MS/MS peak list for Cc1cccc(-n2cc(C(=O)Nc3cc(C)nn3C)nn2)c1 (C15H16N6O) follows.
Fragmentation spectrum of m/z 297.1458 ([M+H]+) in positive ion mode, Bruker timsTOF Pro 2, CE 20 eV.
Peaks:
97.077 3
109.077 4
110.072 9
111.079 5
112.088 4
120.082 4
122.071 3
124.088 5
134.073 3
138.067 6
145.077 5
160.077 3
162.067 13
173.073 3
241.145 20
269.140 100
CCS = 178.6
